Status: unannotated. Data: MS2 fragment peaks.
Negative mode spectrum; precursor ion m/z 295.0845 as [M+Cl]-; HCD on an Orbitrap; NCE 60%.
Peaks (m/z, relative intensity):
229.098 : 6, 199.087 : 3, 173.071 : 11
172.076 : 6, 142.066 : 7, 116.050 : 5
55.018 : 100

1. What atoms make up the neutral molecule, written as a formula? C14H16N2O3
2. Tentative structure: CN1Cc2c(NC(=O)C3(C)COC3)cccc2C1=O
3. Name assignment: 3-methyl-N-(2-methyl-1-oxo-2,3-dihydro-1H-isoindol-4-yl)oxetane-3-carboxamide
